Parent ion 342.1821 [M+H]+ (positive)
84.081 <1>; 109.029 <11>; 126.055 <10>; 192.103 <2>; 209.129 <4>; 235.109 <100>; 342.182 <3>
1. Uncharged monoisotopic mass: 341.1739
2. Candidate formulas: C19H23N3O3 (+2.6 ppm), C16H27ClF3NO (+4.4 ppm), C14H29FNO5P (-5.6 ppm), C12H20FN9O2 (+7.1 ppm); 41 CHNOPSFCl formulas within 10 ppm
3. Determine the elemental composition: C19H23N3O3
4. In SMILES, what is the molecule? Cc1ccc(NC(=O)N2CCC(NC(=O)c3ccc(C)o3)CC2)cc1
5. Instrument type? Bruker timsTOF Pro 2
6. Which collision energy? 20 eV
7. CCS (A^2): 186.9
